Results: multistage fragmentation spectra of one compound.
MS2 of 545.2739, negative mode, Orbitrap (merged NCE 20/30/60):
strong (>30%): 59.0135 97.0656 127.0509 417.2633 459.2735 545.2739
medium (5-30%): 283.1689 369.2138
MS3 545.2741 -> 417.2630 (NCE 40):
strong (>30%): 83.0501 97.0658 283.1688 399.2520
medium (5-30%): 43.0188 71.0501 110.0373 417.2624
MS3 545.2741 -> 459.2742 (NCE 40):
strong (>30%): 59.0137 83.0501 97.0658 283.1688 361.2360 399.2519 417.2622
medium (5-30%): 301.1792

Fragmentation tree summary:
C30H41O9- -(C5H4O4)-> C25H37O5-
C30H41O9- -(C3H2O3)-> C27H39O6-
Adduct: [M-H]-
Formula: C30H42O9
Smiles: C1CC2C3(C)C(OC(C)=O)CC(OC(C)=O)C(C)(C)C3CC(O)C2(C)C23OC2CC(C2=CC(=O)OC2O)C13C
